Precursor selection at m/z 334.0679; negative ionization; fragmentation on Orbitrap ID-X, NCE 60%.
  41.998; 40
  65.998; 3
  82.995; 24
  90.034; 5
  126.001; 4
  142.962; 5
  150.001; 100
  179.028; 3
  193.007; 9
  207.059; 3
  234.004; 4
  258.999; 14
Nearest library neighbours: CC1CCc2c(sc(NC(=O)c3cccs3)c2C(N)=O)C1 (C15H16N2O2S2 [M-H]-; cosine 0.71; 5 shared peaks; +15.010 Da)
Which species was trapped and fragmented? [M-H]-
Possible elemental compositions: C7H16ClF2N7O2S (+2.7 ppm), C15H17N3O2S2 (-3.1 ppm), C7H10F5N7O3 (-4.0 ppm), C11H13N9S2 (+4.9 ppm); 42 CHNOPSFCl formulas within 5 ppm
Formula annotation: C15H17N3O2S2
Peak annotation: 258.999 C12H7N2OS2-, 193.007 C8H5N2O2S-, 150.001 C7H4NOS-, 82.995 C4H3S-, 41.998 CNO-
Double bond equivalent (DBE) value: 9
Candidate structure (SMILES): C(N)(=O)c1c(NC(=O)c2cccs2)sc2c1CCN(CC)C2
